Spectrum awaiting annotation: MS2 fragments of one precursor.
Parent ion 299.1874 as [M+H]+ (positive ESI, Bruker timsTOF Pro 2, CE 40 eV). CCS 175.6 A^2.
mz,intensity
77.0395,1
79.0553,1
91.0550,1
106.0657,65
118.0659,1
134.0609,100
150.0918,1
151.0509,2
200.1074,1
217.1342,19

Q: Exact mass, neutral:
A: 298.1794
Q: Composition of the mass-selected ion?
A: C17H23N4O+
Q: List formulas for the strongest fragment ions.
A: 217.1342 C13H17N2O+; 134.0609 C8H8NO+; 106.0657 C7H8N+
Q: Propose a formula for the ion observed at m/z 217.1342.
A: C13H17N2O+
Q: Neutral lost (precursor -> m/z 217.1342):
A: C4H6N2
Q: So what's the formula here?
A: C17H22N4O
Q: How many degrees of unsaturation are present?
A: 9
Q: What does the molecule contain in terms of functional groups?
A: amide, tertiary amine, benzene ring, piperidine, pyrazole
Q: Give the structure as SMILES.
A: Cc1cnn(C2CCCN(Cc3ccc(C(N)=O)cc3)C2)c1
